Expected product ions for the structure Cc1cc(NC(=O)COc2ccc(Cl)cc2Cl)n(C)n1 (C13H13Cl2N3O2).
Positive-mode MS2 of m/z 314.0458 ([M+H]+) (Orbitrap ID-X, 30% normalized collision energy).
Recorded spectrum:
strong (>30%): 152.0816 [C7H10N3O+] 314.0458 [C13H14Cl2N3O2+]
medium (5-30%): 110.0711 [C5H8N3+] 111.0789 [C5H9N3+] 112.0868 [C5H10N3+] 124.0867 [C6H10N3+] 138.0661 [C6H8N3O+] 153.0895 [C7H11N3O+]
